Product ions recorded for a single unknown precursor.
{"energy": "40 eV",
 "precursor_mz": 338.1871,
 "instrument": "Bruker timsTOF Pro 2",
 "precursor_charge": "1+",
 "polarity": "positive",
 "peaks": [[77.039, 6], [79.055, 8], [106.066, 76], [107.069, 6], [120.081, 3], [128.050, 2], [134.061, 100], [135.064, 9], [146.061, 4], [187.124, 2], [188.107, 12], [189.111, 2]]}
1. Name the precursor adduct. [M+H]+
2. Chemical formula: C20H23N3O2
3. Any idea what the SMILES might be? Cc1ccc(C(=O)NCCCC(=O)N2CCc3ccccc32)c(C)n1
